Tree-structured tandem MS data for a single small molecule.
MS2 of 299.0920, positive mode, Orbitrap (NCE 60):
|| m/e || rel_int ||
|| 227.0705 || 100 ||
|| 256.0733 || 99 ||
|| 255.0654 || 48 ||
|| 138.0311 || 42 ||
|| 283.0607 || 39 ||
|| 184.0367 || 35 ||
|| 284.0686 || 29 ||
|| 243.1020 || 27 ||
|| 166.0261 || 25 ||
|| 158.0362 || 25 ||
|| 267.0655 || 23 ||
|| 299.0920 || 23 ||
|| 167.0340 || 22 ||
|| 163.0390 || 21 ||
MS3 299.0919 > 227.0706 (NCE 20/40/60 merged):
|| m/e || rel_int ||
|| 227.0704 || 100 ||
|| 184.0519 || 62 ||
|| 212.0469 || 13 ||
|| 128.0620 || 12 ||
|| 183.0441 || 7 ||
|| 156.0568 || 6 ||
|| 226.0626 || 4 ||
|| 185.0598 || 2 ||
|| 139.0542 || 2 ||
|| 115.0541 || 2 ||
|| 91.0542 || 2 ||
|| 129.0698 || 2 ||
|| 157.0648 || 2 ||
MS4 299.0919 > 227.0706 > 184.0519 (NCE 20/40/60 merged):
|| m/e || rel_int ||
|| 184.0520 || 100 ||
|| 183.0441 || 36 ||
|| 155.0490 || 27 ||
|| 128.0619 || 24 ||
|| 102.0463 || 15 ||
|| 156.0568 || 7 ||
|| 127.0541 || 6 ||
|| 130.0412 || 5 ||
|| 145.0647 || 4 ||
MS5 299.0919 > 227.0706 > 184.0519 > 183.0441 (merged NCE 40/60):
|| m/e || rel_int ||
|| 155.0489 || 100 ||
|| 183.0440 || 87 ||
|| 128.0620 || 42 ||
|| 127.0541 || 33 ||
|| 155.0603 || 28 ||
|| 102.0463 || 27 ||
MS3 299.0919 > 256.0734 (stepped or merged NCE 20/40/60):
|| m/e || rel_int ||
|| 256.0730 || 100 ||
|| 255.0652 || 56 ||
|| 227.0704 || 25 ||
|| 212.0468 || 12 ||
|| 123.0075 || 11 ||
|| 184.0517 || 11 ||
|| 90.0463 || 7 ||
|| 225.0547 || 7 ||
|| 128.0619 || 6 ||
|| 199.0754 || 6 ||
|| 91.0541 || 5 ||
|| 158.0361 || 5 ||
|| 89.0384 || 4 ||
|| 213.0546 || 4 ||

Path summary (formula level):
C17H15O5+ -(C3H4O2)-> C14H11O3+ -(C2H3O)-> C12H8O2+ -(H)-> C12H7O2+
C17H15O5+ -(C2H3O)-> C15H12O4+
Adduct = [M+H]+
Formula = C17H14O5
Class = Phenylpropanoids and polyketides / Isoflavonoids
Smiles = COc1ccc(-c2coc3cc(OC)cc(O)c3c2=O)cc1
Name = 5-Hydroxy-4',7-dimethoxyisoflavone
